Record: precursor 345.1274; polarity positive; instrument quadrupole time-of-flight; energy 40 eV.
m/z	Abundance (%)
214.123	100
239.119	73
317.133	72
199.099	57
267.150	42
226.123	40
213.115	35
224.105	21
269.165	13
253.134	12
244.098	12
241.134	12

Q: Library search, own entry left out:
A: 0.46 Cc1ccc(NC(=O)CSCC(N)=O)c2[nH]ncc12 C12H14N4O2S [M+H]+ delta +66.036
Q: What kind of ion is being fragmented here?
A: [M+H]+
Q: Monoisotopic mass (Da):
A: 344.1195
Q: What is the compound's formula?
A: C18H20N2O3S
Q: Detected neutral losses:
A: CO (carbon monoxide) to 317.133
Q: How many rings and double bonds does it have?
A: 10
Q: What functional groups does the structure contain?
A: amide, methoxy, benzene ring, pyridine
Q: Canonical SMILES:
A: COc1ccc2nc(C3CC3)cc(C(=O)N3CC[S+]([O-])CC3)c2c1
